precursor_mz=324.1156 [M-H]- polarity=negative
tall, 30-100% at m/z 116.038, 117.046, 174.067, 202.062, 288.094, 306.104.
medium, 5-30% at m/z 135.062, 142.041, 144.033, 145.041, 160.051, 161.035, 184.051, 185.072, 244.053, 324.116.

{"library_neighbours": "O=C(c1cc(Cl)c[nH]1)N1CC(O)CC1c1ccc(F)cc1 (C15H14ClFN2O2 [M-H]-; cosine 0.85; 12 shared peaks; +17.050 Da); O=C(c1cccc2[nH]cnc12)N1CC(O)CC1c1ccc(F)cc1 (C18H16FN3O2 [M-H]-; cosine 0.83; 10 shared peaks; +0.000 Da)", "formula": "C18H16FN3O2", "fragments": "306.104 C18H13FN3O-; 174.067 C9H8N3O-; 117.046 C7H5N2-", "smiles": "O=C(c1cccc2[nH]cnc12)N1CC(O)CC1c1cccc(F)c1", "instrument": "Bruker timsTOF Pro 2", "collision_energy": "40 eV", "ccs": "174.4"}
